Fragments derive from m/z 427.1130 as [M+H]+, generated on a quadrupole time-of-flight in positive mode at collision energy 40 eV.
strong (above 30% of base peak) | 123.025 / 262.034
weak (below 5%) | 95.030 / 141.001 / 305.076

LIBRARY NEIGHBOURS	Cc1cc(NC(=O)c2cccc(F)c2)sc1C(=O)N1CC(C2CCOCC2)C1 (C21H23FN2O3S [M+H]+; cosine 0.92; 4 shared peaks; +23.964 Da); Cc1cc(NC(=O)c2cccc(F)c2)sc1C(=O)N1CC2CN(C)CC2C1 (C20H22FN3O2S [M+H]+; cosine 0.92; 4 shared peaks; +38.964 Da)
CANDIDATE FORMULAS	C22H19FN2O4S (+1.8 ppm), C15H24Cl2N4O6 (-3.7 ppm), C9H19Cl2F3N10O2 (+8.4 ppm); 275 CHNOPSFCl formulas within 10 ppm
FORMULA	C22H19FN2O4S
PRECURSOR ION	C22H20FN2O4S+
SMILES	Cc1cc(NC(=O)c2cccc(F)c2)sc1C(=O)N1CCOc2cc(O)ccc2C1
